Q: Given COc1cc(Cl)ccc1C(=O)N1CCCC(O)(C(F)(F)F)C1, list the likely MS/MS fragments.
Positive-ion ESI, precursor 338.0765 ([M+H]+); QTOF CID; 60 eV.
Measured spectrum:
169.005	84	C8H6ClO2+
153.982	20	C7H3ClO2+
141.003	7
138.998	9
125.987	100	C6H3ClO+
111.000	76	C6H4Cl+
97.992	7	C5H3Cl+
77.038	23	C6H5+
75.023	12	C6H3+
